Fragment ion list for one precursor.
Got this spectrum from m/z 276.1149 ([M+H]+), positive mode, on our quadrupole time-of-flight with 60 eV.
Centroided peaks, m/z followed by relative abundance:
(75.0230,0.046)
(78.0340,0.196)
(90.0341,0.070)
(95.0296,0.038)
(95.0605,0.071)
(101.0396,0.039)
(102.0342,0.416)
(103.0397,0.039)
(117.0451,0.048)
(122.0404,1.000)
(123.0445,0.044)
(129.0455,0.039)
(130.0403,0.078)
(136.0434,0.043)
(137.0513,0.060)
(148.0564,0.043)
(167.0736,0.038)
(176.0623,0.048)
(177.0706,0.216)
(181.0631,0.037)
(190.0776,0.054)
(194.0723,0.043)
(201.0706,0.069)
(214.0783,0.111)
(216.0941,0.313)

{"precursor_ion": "C14H15FN3O2+", "fragments": "216.0941 C12H11FN3+; 214.0783 C12H9FN3+; 190.0776 C10H9FN3+; 176.0623 C9H7FN3+; 130.0403 C7H4N3+", "formula": "C14H14FN3O2", "groups": "ester; methoxy; benzene ring; aryl fluoride", "smiles": "COC(=O)C1CCn2c(nnc2-c2ccccc2F)C1", "name": "methyl 3-(2-fluorophenyl)-5H,6H,7H,8H-[1,2,4]triazolo[4,3-a]pyridine-7-carboxylate"}
